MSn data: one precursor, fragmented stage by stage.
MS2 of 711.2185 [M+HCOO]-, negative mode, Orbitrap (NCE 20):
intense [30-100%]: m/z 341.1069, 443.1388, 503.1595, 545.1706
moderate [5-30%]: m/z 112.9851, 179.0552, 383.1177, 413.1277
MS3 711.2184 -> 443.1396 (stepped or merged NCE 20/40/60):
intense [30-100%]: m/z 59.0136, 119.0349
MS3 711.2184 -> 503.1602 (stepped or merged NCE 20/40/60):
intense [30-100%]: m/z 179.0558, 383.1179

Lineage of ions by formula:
C25H43O23- -(C9H16O9)-> C16H27O14-
C25H43O23- -(C7H12O7)-> C18H31O16-
Formula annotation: C24H42O21. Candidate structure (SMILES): OCC1OC(OCC2OC(OCC3OC(OCC4OC(O)C(O)C(O)C4O)C(O)C(O)C3O)C(O)C(O)C2O)C(O)C(O)C1O. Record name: Isomaltotetraose. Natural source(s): Lentinula edodes.
